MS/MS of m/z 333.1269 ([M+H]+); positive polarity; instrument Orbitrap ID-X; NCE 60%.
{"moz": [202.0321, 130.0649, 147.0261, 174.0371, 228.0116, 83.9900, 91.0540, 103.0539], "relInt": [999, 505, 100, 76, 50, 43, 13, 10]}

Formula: C17H20N2O3S
Fragments: 228.0116 C12H6NO2S+, 202.0321 C11H8NOS+, 174.0371 C10H8NS+
Smiles: CCCNC(=O)Nc1cc(-c2ccccc2)sc1C(=O)OCC
